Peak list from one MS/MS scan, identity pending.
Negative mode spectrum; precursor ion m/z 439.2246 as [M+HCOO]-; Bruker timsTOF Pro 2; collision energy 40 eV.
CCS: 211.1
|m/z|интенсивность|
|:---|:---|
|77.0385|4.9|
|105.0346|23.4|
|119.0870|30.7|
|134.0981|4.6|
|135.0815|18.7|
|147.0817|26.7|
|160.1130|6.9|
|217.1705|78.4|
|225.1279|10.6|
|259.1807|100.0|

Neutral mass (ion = [M+HCOO]-): 439.2246 - 44.9982 = 394.2264 Da.
Of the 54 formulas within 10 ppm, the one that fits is C24H30N2O3 (+1.9 ppm, RDBE 11).
Annotated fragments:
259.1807 C16H23N2O-, loss of C9H8O4
225.1279 C16H17O-, loss of C9H14N2O4
217.1705 C14H21N2-, loss of C11H10O5
160.1130 C11H14N-, loss of C14H17NO5
147.0817 C10H11O-, loss of C15H20N2O4
135.0815 C9H11O-, loss of C16H20N2O4
119.0870 C9H11-, loss of C16H20N2O5
105.0346 C7H5O-, loss of C18H26N2O4
77.0385 C6H5-, loss of C19H26N2O5
Give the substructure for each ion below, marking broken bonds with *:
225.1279 *C(Oc1cccc(C(C)C)c1)c1ccccc1
147.0817 *C(*)Oc1cccc(C(C)C)c1
135.0815 *Oc1cccc(C(C)C)c1
119.0870 *c1cccc(C(C)C)c1
Everything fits c1ccc(OC(C(=O)NC2CCN(C(C)=O)CC2)c2ccccc2)cc1C(C)C, a C24H30N2O3 molecule.
